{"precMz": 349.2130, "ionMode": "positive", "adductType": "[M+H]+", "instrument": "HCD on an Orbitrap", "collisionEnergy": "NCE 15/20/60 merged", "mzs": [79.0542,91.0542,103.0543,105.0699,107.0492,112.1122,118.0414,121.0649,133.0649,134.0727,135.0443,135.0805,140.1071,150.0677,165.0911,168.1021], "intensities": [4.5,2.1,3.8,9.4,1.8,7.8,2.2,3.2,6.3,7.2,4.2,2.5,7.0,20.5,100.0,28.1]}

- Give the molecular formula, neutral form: C19H28N2O4
- Suggested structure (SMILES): COc1ccc(C(C)NC(=O)CN2CCCCCCC2=O)cc1OC
